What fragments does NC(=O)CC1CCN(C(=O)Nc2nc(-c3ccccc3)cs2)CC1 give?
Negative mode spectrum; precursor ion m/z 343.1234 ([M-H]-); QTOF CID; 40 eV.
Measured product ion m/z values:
INTENSE (>30%): m/z 141.102 [C7H13N2O-]
MODERATE (5-30%): m/z 133.010,209.104
FAINT (<5%): m/z 141.066 [C6H9N2O2-],175.034
